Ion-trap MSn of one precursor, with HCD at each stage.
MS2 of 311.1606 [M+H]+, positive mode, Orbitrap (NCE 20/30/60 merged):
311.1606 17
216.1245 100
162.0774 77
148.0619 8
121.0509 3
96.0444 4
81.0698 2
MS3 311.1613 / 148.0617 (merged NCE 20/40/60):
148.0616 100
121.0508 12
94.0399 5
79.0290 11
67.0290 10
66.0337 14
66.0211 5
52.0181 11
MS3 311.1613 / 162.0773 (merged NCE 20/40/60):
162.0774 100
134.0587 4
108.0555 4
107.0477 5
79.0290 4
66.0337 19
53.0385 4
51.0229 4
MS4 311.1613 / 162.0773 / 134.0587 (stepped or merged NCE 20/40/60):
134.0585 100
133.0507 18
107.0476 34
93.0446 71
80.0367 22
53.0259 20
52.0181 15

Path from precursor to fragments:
C16H19N6O+, minus C10H13NO gives C6H6N5+
C16H19N6O+, minus C9H11NO gives C7H8N5+, minus CH2N gives C6H6N4+
1. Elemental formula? C16H18N6O
2. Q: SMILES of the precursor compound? c1cc(OCC2CCCN(c3ccc4nncn4n3)C2)ccn1
